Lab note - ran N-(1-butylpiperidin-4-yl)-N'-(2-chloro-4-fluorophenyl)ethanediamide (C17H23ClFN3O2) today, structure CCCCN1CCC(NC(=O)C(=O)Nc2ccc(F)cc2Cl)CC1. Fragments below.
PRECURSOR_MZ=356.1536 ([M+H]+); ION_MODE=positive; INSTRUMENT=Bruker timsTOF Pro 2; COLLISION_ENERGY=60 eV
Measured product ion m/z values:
  [69.070,0.03] (C5H9+)
  [70.065,0.19] (C4H8N+)
  [82.065,0.11] (C5H8N+)
  [84.081,0.64] (C5H10N+)
  [86.097,0.06] (C5H12N+)
  [96.081,0.21] (C6H10N+)
  [98.097,1.00] (C6H12N+)
  [111.049,0.03] (C6H6FN+)
  [111.105,0.06] (C7H13N+)
  [112.113,0.04] (C7H14N+)
  [127.087,0.07] (C6H11N2O+)
  [138.129,0.10] (C9H16N+)
  [140.144,0.46] (C9H18N+)
  [144.002,0.09] (C6H4ClFN+)
  [183.150,0.23] (C10H19N2O+)
CCS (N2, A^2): 186.8
